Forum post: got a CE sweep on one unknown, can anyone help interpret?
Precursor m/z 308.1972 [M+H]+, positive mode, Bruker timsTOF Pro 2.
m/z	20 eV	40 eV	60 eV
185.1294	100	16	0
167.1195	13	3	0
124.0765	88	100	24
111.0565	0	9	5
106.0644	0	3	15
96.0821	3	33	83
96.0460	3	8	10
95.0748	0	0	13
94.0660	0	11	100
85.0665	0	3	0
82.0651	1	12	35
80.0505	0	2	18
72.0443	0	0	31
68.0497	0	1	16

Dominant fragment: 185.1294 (C9H17N2O2+) at low energy, 94.0660 (C6H8N+) at high energy.
1. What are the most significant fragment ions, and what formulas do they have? 185.1294 C9H17N2O2+, 167.1195 C9H15N2O+, 124.0765 C7H10NO+, 106.0644 C7H8N+, 96.0821 C6H10N+, 95.0748 C6H9N+, 94.0660 C6H8N+, 82.0651 C5H8N+
2. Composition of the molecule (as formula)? C16H25N3O3
3. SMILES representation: Cn1cccc1C1COCCN1C(=O)CNC(=O)C(C)(C)C
